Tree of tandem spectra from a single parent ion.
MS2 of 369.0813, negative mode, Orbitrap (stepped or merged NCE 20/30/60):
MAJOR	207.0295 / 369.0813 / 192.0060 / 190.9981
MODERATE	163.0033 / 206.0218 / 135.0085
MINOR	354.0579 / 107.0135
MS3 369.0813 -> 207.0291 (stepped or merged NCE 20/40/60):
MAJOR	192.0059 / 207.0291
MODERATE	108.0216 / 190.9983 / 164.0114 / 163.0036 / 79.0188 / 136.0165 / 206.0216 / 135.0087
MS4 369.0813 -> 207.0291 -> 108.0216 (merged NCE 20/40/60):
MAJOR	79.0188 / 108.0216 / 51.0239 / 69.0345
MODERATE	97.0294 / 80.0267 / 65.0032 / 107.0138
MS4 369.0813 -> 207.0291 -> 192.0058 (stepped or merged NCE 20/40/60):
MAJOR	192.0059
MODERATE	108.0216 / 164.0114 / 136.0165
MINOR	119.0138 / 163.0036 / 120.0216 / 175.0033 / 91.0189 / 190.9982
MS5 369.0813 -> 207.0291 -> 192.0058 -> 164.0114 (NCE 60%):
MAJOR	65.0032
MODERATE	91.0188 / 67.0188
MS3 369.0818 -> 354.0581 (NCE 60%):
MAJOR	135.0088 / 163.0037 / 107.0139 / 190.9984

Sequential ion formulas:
C16H17O10- -(C6H10O5)-> C10H7O5- -(C4H3O3)-> C6H4O2-
C16H17O10- -(C6H10O5)-> C10H7O5- -(CH3)-> C9H4O5- -(CO)-> C8H4O4-
C16H17O10- -(CH3)-> C15H14O10-
Adduct: [M-H]-
Formula: C16H18O10
Class: Coumarins and derivatives / Coumarin glycosides
Np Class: Shikimates and Phenylpropanoids / Coumarins / Simple coumarins
Smiles: COc1cc2ccc(=O)oc2c(OC2OC(CO)C(O)C(O)C2O)c1O
Name: Fraxin
Reported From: Fraxinus ornus, Fraxinus longicuspis, Fraxinus excelsior, Parthenocissus tricuspidata and 8 more
